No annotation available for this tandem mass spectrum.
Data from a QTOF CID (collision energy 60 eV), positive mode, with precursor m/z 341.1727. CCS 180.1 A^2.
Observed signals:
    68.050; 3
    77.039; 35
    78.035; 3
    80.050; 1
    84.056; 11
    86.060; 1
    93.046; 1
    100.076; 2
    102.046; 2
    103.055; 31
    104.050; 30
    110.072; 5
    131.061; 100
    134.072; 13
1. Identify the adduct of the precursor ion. [M+H]+
2. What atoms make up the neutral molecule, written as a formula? C17H20N6O2
3. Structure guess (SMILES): c1(C2CC(OC)CN2C(=O)Cn2ncc3ccccc32)nc(C)n[nH]1
